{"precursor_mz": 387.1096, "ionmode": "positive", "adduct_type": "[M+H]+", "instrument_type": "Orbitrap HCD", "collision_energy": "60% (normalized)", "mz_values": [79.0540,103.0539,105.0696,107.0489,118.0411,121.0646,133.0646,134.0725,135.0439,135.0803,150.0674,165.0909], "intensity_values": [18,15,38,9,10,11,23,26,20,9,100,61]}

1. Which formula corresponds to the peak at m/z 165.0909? C10H13O2+
2. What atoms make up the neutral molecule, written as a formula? C20H19ClN2O4
3. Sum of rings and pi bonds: 12
4. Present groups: amide; methoxy; benzene ring; aryl chloride
5. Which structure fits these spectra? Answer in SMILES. COc1ccc(CCNC(=O)c2cc(-c3ccccc3Cl)on2)cc1OC
